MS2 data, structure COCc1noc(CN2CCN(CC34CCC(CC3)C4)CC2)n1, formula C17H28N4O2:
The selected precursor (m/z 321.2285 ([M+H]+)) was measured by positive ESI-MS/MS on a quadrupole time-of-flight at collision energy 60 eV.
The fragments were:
• 207.1859 → 23
• 164.1435 → 54
• 109.1022 → 100
• 98.0846 → 36
• 81.0707 → 50
• 79.0543 → 13
• 77.0390 → 13
• 70.0663 → 18
Ion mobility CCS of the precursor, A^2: 177.0
